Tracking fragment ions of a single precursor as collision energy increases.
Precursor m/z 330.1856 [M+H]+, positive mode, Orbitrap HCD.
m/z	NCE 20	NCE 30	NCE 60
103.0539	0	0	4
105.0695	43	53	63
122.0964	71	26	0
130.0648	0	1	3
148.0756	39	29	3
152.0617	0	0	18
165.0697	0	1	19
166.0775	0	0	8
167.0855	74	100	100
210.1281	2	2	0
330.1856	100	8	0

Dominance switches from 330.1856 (C23H24NO+) to 167.0855 (C13H11+) across the collision energy range.
Deduce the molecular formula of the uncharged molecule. C23H23NO
Record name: 3,3-diphenyl-N-(2-phenylethyl)propanamide
Best-matching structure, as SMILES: c1ccc(CCNC(=O)CC(c2ccccc2)c2ccccc2)cc1
